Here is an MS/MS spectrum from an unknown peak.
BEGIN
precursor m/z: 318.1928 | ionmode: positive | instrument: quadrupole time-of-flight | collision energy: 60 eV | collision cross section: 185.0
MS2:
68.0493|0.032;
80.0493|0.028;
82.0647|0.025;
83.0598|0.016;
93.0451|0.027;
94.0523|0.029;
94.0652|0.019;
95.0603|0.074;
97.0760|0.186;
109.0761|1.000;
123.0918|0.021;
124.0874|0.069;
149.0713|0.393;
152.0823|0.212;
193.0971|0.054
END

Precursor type [M+H]+; M(neutral) = 318.1928 - 1.0073 = 317.1855 Da.
Formula: C16H23N5O2, +1.1 ppm, RDBE 8 (one of 15 candidates at 10 ppm).
Assign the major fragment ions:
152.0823 C7H10N3O+, loss of C9H14N2O
149.0713 C8H9N2O+, loss of C8H15N3O
109.0761 C6H9N2+, loss of C10H15N3O2
97.0760 C5H9N2+, loss of C11H15N3O2
95.0603 C5H7N2+, loss of C11H17N3O2
Structural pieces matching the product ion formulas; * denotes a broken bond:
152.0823 *C(=O)NCc1cnc(C)n1C
109.0761 *Cc1cnc(C)n1C
97.0760 *c1cnc(C)n1C
95.0603 *c1cnc(C)n1C
Spectrum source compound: n1(C)nc(C(=O)NCc2cnc(C)n2C)c2c1C(C)OC(C)C2, C16H23N5O2.
